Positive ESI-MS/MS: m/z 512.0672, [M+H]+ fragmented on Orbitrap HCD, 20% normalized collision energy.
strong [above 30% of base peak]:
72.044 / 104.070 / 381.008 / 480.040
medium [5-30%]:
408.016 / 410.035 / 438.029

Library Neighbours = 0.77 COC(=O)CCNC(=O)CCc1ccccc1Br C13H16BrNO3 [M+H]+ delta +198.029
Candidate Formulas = C19H18ClF4N3O5S (+1.5 ppm), C22H18Cl2F3N5S (-2.5 ppm), C24H14N7O3PS (-3.4 ppm), C14H19ClN7O10P (-4.0 ppm); 286 CHNOPSFCl formulas within 5 ppm
Formula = C19H18ClF4N3O5S
Groups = ester; amide; methoxy; thioether; benzene ring; pyrimidine; trifluoromethyl
Name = Tiafenacil
Smiles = COC(=O)CCNC(=O)C(C)Sc1cc(-n2c(=O)cc(C(F)(F)F)n(C)c2=O)c(F)cc1Cl
